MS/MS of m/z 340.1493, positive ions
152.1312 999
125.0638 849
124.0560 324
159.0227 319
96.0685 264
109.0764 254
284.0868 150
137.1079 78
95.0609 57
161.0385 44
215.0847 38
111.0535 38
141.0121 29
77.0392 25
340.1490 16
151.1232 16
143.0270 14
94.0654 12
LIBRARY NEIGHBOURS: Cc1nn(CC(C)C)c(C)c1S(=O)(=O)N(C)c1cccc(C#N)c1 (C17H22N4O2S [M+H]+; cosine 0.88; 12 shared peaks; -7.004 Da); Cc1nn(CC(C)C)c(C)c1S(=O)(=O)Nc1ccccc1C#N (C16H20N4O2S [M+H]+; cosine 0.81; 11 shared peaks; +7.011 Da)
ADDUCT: [M+H]+
CANDIDATE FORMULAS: C16H22FN3O2S (+1.0 ppm), C14H24F2NO4P (+2.7 ppm), C13H23ClF5NO (+9.4 ppm), C11H20F3N7S (-9.7 ppm); 49 CHNOPSFCl formulas within 10 ppm
FORMULA: C16H22FN3O2S
FRAGMENTS: 284.0868 C12H15FN3O2S+, 152.1312 C9H16N2+, 124.0560 C7H7FN+, 109.0764 C6H9N2+, 96.0685 C5H8N2+
RDBE: 7
GROUPS: aniline nitrogen, sulfonamide, benzene ring, pyrazole, aryl fluoride
SMILES: CC(C)Cn1nc(C)c(S(=O)(=O)N(C)c2ccccc2F)c1C
INSTRUMENT: Bruker timsTOF Pro 2
COLLISION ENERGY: 40 eV
CCS: 173.2
